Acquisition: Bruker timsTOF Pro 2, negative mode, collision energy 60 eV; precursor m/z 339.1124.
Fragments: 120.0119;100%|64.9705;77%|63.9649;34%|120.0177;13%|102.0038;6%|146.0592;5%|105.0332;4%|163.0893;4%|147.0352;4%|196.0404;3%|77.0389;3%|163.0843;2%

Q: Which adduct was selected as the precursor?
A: [M-H]-
Q: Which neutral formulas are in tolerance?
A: C14H20N4O4S (-2.5 ppm), C12H17FN8OS (-9.8 ppm), C10H20N4O9 (-9.9 ppm); 72 CHNOPSFCl formulas within 10 ppm
Q: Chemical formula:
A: C14H20N4O4S
Q: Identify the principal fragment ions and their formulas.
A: 146.0592 C9H8NO-, 120.0119 C3H6NO2S-, 105.0332 C7H5O-, 102.0038 C3H4NOS-, 64.9705 HO2S-
Q: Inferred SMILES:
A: N(CCNC(=O)c1cccc(S(=O)(=O)NCC=C)c1)C(=O)NC
